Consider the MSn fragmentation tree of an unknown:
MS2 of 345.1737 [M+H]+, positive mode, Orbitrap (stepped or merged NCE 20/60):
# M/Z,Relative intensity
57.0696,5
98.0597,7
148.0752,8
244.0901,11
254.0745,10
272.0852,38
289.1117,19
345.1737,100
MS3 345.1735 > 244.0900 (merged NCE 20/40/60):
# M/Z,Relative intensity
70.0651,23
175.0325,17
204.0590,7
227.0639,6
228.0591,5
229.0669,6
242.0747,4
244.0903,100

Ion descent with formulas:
C18H25N4OS+ -(C5H11NO)-> C13H14N3S+
FORMULA: C18H24N4OS
SMILES: CC(C)(C)NC(=O)C1CCN(c2ncnc3sc4c(c23)CCC4)C1
